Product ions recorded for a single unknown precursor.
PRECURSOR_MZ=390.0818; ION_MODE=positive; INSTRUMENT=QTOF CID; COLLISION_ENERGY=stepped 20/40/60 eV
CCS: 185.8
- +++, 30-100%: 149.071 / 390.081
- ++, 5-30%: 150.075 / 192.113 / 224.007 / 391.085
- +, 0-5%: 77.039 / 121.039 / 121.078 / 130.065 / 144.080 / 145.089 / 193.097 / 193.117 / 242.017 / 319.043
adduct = [M+H]+
formula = C18H20BrN3O2
name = 3-[2-(3-bromophenyl)morpholine-4-carbonyl]-4,5,6,7-tetrahydro-2H-indazole
smiles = O=C(c1[nH]nc2c1CCCC2)N1CCOC(c2cccc(Br)c2)C1
